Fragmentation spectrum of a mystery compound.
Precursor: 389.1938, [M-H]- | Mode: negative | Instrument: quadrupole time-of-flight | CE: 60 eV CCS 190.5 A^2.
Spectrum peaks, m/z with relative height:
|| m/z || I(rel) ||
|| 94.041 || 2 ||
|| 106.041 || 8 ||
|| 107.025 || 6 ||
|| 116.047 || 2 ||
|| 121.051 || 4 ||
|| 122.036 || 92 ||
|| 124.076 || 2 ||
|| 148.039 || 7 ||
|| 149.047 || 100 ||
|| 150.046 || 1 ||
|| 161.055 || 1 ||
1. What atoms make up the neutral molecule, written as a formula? C18H26N6O4
2. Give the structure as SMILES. CC(NC(=O)CCC(=O)Nc1ccc2[nH]c(=O)[nH]c2n1)C(C)N1CCOCC1
